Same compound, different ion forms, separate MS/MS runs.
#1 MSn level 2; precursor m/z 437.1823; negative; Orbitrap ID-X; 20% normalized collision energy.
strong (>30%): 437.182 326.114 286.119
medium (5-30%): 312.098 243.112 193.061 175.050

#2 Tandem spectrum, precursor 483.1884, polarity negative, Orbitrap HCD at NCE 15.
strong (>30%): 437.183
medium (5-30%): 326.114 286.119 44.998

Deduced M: 438.1896 from 437.1823 as [M-H]-; 438.1902 from 483.1884 as [M+HCOO]-.
1. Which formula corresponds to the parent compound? C23H26N4O5
2. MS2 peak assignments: from the [M+HCOO]- precursor, 437.183 C23H25N4O5-, 326.114 C17H16N3O4-, 286.119 C15H16N3O3-
3. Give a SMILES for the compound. O=C(CCn1c(=O)c2ccccc2n(CC(=O)NC2CCCC2)c1=O)NCc1ccco1
